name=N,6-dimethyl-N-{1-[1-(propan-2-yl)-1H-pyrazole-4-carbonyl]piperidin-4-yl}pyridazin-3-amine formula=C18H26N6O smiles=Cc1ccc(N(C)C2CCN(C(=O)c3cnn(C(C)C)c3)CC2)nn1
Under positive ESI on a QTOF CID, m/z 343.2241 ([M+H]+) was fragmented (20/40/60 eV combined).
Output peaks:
343.225	666	C18H27N6O+
233.140	71	C12H17N4O+
220.145	57	C12H18N3O+
137.072	712	C7H9N2O+
124.088	83	C6H10N3+
95.025	999	C4H3N2O+
Ion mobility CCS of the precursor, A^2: 189.5
